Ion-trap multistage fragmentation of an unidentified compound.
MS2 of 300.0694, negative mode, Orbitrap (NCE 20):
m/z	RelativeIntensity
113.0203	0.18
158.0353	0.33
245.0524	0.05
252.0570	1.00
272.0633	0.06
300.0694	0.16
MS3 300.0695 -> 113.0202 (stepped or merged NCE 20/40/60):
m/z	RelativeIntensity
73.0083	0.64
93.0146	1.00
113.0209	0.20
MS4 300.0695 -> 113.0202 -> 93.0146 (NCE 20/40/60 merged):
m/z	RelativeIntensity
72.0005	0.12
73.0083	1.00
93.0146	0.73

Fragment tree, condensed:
C14H8F2N5O- -(C8H5N5O)-> C6H3F2- -(FH)-> C6H2F-
Question: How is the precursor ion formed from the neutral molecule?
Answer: [M-H]-
Question: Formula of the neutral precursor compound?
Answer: C14H9F2N5O
Question: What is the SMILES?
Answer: O=C(Nc1ccc(-n2cnnn2)cc1)c1ccc(F)cc1F
